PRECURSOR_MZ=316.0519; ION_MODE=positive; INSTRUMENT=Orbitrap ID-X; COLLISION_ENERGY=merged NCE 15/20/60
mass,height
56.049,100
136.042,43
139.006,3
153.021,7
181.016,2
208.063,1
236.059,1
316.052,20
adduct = [M+H]+
neutral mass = 315.0444
fragments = 153.021 C7H6ClN2+; 136.042 C4H10NO2S+; 56.049 C3H6N+
formula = C12H14ClN3O3S
groups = primary amine, benzene ring, aryl chloride
smiles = CS(=O)(=O)CCC(N)c1nc(-c2ccc(Cl)cc2)no1
